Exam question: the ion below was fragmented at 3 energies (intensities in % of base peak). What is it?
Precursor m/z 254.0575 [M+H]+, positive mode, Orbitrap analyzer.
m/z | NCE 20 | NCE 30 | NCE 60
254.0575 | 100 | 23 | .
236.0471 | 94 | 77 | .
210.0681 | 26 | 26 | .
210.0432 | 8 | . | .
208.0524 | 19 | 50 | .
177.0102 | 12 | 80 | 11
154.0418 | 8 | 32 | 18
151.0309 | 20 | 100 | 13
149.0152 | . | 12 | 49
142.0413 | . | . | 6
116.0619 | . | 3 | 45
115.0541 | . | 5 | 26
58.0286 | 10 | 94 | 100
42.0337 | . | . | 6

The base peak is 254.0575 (C12H13ClNO3+) when the collision energy is low and 58.0286 (C2H4NO+) when it is high.
Which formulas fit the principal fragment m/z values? 236.0471 C12H11ClNO2+, 210.0681 C11H13ClNO+, 208.0524 C11H11ClNO+, 177.0102 C10H6ClO+, 154.0418 C8H9ClN+, 151.0309 C9H8Cl+, 149.0152 C9H6Cl+, 116.0619 C9H8+. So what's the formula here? C12H12ClNO3. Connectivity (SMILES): CN1C(=O)CC(C(=O)O)C1c1cccc(Cl)c1.
